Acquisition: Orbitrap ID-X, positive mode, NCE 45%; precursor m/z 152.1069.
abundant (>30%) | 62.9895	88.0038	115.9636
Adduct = [M+H-H2O]+
Formula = C9H15NO2
